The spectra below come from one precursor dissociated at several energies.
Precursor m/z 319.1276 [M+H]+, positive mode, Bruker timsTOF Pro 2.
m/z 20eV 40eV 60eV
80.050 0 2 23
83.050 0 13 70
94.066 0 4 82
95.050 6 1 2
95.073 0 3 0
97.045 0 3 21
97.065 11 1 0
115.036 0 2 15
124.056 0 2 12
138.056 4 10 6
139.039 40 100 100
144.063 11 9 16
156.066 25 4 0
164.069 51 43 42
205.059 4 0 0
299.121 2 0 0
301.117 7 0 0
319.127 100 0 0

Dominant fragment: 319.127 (C14H18F3N2O3+) at low energy, 139.039 (C7H7O3+) at high energy.
- Suggest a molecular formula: C14H17F3N2O3
- Candidate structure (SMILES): Cc1cc(CO)oc1C(=O)NCC12CNCC1(C(F)(F)F)C2
